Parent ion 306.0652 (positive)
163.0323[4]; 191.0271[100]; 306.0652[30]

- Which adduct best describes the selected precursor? [M+H]+
- Give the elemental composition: C12H11N5O3S
- What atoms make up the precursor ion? C12H12N5O3S+
- Contained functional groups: amide; methoxy; thioether; benzene ring; imidazole
- Top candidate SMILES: COc1nonc1NC(=O)CSc1nc2ccccc2[nH]1
- Instrument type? Orbitrap ID-X
- Energy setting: NCE 20%
